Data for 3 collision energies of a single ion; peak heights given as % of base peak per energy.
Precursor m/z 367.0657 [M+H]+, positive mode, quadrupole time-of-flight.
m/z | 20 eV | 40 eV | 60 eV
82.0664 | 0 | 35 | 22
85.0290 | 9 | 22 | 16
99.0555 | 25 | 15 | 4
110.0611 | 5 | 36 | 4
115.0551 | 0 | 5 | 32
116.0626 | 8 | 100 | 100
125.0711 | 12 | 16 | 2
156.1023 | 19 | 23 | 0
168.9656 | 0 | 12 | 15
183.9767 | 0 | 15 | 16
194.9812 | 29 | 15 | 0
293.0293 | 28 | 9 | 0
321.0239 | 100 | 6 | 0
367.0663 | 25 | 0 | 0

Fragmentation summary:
321.0239 C14H14BrN2O2+, 293.0293 C13H14BrN2O+, 194.9812 C9H8Br+, 183.9767 C7H7BrN+, 168.9656 C7H6Br+, 156.1023 C8H14NO2+, 125.0711 C6H9N2O+, 110.0611 C6H8NO+
Chemical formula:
C16H19BrN2O3
Elucidated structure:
O(CC)C1CC1C(=O)N1CCNC(=O)C1c1ccc(Br)cc1
